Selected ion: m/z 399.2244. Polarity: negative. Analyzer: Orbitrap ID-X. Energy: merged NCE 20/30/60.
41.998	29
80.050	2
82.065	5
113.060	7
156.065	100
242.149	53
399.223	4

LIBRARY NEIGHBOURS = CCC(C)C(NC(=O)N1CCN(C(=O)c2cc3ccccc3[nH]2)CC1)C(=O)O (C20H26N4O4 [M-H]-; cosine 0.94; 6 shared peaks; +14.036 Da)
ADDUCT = [M-H]-
NEUTRAL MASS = 400.2322
FORMULA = C18H32N4O6
FRAGMENTS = 41.998 CNO-
DIAGNOSTIC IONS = 41.998 = cyanate
GROUPS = carboxylic acid; urea; piperazine
SMILES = CCC(C)C(NC(=O)N1CCN(C(=O)NC(C(=O)O)C(C)CC)CC1)C(=O)O
